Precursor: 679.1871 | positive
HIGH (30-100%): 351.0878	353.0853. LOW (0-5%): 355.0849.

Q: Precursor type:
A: [2M+Na]+
Q: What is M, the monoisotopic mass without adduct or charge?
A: 328.0979
Q: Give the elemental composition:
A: C18H17ClN2O2
Q: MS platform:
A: Bruker timsTOF Pro 2
Q: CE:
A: 40 eV
Q: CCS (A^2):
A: 251.3
